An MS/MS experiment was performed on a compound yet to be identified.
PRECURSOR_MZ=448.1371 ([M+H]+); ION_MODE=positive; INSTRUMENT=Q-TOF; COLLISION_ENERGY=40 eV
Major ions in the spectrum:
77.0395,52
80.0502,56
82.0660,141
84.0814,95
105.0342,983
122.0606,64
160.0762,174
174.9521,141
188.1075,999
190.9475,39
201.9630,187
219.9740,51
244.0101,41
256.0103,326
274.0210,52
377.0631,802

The [M+H]+ assignment implies a neutral mass of 448.1371 - 1.0073 = 447.1298 Da.
10 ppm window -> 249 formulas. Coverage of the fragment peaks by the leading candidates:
C18H26FN3O5S2 +0.1 ppm, 100%
C19H26ClNO9 +0.5 ppm, 100%
C18H26NO10P +0.9 ppm, 100%
C19H30NO5PS2 -1.1 ppm, 100%
C21H25N3O4S2 +2.6 ppm, 100%
In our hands C21H25N3O4S2 and C19H26ClNO9 covered the product ions equally; we went with C21H25N3O4S2 (+2.6 ppm, RDBE 11).
Top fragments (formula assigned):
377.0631 C17H17N2O4S2+, loss of pyrrolidine (C4H9N)
256.0103 C10H10NO3S2+, loss of C11H16N2O
201.9630 C6H4NO3S2+, loss of C15H22N2O
188.1075 C12H14NO+, loss of C9H12N2O3S2
174.9521 C5H3O3S2+, loss of C16H23N3O
160.0762 C10H10NO+, loss of C11H16N2O3S2
105.0342 C7H5O+, loss of C14H21N3O3S2; benzoyl
84.0814 C5H10N+, loss of C16H16N2O4S2; tetrahydropyridinium (piperidine type)
82.0660 C5H8N+, loss of C16H18N2O4S2
Explained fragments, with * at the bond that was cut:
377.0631 *S(=O)(=O)c1ccsc1C(=O)N1CCC(NC(=O)c2ccccc2)CC1
256.0103 *C1CCN(C(=O)c2sccc2S(*)(=O)=O)CC1
188.1075 *CCC(CC*)NC(=O)c1ccccc1
174.9521 *C(=O)c1sccc1S(*)(=O)=O
Our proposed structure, O=C(NC1CCN(C(=O)c2sccc2S(=O)(=O)N2CCCC2)CC1)c1ccccc1, matches the formula C21H25N3O4S2.
